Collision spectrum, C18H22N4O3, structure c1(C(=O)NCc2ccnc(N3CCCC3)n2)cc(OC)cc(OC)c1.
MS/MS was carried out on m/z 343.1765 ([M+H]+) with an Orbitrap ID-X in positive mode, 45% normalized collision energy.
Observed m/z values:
165.054 100 <C9H9O3+>
178.121 37 <C9H14N4+>
155.070 18
137.059 13 <C8H9O2+>
325.166 10 <C18H21N4O2+>
122.036 5
162.102 5 <C9H12N3+>
343.177 3 <C18H23N4O3+>
310.142 2 <C17H18N4O2+>
267.124 2 <C15H15N4O+>
